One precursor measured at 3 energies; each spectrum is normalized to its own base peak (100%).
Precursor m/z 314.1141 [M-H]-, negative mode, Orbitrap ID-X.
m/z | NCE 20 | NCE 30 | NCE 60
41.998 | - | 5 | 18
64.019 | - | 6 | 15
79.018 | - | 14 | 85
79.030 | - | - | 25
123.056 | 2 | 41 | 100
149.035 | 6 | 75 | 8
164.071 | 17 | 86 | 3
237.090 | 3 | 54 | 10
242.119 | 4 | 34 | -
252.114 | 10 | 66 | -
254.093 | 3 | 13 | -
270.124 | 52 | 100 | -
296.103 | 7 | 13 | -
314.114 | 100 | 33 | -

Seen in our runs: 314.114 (C16H16N3O4-) tops the low-energy scan, 123.056 (C6H7N2O-) tops the high-energy scan.
Product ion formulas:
296.103 C16H14N3O3-; 270.124 C15H16N3O2-; 254.093 C14H12N3O2-; 252.114 C15H14N3O-; 164.071 C9H10NO2-; 149.035 C7H5N2O2-; 123.056 C6H7N2O-; 79.030 C4H3N2-
What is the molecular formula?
C16H17N3O4
Output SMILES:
Cc1n[nH]c(=O)c(C(=O)N(C)Cc2ccc(C(=O)O)cc2)c1C
